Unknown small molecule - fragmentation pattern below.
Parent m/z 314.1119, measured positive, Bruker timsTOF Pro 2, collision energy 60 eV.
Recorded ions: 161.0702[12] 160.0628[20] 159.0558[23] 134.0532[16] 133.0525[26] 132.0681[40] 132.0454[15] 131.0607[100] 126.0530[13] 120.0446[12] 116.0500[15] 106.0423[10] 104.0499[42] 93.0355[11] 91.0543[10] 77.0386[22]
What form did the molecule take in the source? [M+H]+
What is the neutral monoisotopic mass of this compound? 313.1038
What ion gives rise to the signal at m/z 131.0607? C8H7N2+
Name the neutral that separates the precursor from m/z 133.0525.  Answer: C6H8F3N2O
What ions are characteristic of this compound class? 77.0386 = phenyl
Predicted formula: C14H14F3N3O2
What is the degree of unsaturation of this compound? 8
What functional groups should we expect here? amide; benzene ring; pyrazole; trifluoromethyl
Top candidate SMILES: CN(CC(F)(F)F)C(=O)COc1ccc(-n2cccn2)cc1
What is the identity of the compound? N-methyl-2-[4-(1H-pyrazol-1-yl)phenoxy]-N-(2,2,2-trifluoroethyl)acetamide
